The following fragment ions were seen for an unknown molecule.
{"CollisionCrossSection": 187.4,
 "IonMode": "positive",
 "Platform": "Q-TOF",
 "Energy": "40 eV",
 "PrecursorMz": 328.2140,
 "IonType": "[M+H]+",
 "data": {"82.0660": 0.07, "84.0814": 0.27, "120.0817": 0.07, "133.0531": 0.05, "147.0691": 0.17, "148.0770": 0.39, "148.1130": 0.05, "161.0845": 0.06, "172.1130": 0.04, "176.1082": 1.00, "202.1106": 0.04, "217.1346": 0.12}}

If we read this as [M+H]+, the neutral should be 328.2140 - 1.0073 = 327.2067 Da.
17 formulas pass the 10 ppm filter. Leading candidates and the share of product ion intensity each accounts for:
C15H26FN5O2 -1.0 ppm, 93%
C10H27ClFN9 +1.6 ppm, 89%
C18H25N5O +2.5 ppm, 100%
C16H30N3O2P -2.6 ppm, 91%
C15H29N5OS -7.8 ppm, 91%
In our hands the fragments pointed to C18H25N5O: +2.5 ppm, RDBE 9.
Interpretation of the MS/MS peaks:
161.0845 C8H9N4+, loss of C10H17NO
148.0770 C9H10NO+, loss of C9H16N4
147.0691 C7H7N4+, loss of C11H19NO
133.0531 C6H5N4+, loss of C12H21NO
120.0817 C8H10N+, loss of C10H16N4O
84.0814 C5H10N+, loss of C13H16N4O; tetrahydropyridinium (piperidine type)
82.0660 C5H8N+, loss of C13H18N4O
Suggested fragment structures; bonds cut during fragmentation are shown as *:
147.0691 *c1nnn(C2CCNCC2)c1*
84.0814 *C1CCNCC1
82.0660 *C1CCNCC1
Taken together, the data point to CCN(C(=O)c1nnn(C2CCNCC2)c1C)c1cccc(C)c1 (C18H25N5O).
